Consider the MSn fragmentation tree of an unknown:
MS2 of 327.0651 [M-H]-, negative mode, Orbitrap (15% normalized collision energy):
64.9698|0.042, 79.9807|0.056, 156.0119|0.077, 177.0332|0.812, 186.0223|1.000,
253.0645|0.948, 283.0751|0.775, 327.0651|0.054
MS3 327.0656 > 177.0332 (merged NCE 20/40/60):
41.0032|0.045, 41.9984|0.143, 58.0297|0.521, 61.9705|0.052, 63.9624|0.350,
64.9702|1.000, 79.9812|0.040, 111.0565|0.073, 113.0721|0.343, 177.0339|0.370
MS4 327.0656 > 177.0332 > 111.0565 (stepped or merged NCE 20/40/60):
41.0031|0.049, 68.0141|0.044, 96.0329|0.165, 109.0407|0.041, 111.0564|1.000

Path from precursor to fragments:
C13H15N2O6S- -(C8H6O3)-> C5H9N2O3S- -(H2O2S)-> C5H7N2O-
{"formula": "C13H16N2O6S", "smiles": "COc1ccc(S(=O)(=O)NC2CC(=O)N(C)C2)cc1C(=O)O"}
